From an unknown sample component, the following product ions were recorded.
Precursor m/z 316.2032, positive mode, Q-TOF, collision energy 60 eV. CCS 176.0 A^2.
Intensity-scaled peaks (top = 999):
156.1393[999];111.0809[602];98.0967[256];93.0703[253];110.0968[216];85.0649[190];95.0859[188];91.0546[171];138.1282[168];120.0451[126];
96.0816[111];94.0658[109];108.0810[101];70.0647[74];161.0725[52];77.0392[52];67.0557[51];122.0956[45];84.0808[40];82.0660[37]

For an [M+H]+ ion, the uncharged species has mass 316.2032 - 1.0073 = 315.1959 Da.
Taking C18H25N3O2 from the 19 candidates at 10 ppm (+4.0 ppm error, RDBE 8).
What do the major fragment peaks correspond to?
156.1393 C9H18NO+, loss of C9H8N2O
111.0809 C7H11O+, loss of C11H15N3O
110.0968 C7H12N+, loss of C11H14N2O2
98.0967 C6H12N+, loss of C12H14N2O2
93.0703 C7H9+, loss of C11H17N3O2
Fragment-to-structure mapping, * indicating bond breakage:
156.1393 *CN1CCCC(CC)(CO)C1
110.0968 *N1CCCC(*)(CC)C1
Final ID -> O=c1c2ccccc2nc(CN2CCCC(CC)(CO)C2)n1C | C18H25N3O2
